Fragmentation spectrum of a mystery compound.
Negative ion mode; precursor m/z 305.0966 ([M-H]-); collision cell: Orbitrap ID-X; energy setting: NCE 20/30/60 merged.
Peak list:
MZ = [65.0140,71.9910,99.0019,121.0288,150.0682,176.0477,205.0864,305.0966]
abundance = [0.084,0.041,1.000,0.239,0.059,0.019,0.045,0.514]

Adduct [M-H]- -> M = 305.0966 + 1.0073 = 306.1039 Da
26 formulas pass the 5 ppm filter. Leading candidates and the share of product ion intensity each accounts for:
C15H18N2O3S +0.2 ppm, 100%
C10H19ClN6OS +3.0 ppm, 100%
C12H19FN2O4S -3.5 ppm, 100%
Candidate C15H18N2O3S preferred (+0.2 ppm, RDBE 8); candidates such as C10H19ClN6OS achieve the same coverage only with more heteroatom kinds.
Subformula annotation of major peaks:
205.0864 C12H13O3-, loss of C3H4N2S
150.0682 C9H10O2-, loss of C6H7N2OS
99.0019 C3H3N2S-, loss of C12H14O3
Final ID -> C(C)Oc1cc(CC(=O)Nc2nccs2)ccc1OCC | C15H18N2O3S
